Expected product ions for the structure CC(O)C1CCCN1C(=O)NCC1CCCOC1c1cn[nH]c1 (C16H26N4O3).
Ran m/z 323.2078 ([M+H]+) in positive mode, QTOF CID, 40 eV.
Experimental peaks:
Mass  RelativeIntensity  ion
81.045  0.05  C4H5N2+
94.065  0.04  C6H8N+
96.081  0.03  C6H10N+
98.096  0.83  C6H12N+
116.107  0.05  C6H14NO+
121.076  0.12  C7H9N2+
142.087  1.00  C7H12NO2+
153.103  0.11  C8H13N2O+
